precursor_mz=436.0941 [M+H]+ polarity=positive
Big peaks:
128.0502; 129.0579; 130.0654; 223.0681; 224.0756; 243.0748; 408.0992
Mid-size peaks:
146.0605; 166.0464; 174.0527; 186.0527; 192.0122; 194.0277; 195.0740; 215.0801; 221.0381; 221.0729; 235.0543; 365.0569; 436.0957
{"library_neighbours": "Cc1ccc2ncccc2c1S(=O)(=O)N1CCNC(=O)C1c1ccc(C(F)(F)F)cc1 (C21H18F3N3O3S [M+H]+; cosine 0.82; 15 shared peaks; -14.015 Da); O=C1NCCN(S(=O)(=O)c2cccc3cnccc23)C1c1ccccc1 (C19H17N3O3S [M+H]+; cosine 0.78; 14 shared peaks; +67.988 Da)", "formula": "C20H16F3N3O3S", "neutral_losses": "CO (carbon monoxide) to 408.0992", "smiles": "O=C1NCCN(S(=O)(=O)c2cccc3ncccc23)C1c1ccc(C(F)(F)F)cc1", "instrument": "Bruker timsTOF Pro 2", "collision_energy": "40 eV", "ccs": "186.7"}
